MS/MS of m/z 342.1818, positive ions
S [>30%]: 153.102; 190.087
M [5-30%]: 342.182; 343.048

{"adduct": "[M+H]+", "neutral_mass": "341.1739", "formula": "C19H23N3O3", "groups": "secondary amine; carbamate; benzene ring", "smiles": "CC(NCc1noc2c1CCCC2)c1cccc(N2CCOC2=O)c1", "instrument": "Bruker timsTOF Pro 2", "collision_energy": "20 eV", "ccs": "184.8"}
